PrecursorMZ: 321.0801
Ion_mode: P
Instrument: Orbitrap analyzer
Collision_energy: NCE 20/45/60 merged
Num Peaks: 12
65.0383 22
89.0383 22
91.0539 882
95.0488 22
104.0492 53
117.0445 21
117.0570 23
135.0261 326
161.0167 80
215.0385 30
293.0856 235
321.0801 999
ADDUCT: [M+H]+
FORMULA: C17H12N4OS
SMILES: O=c1c(-c2ccccc2)nnc2sc(Cc3ccccc3)nn12
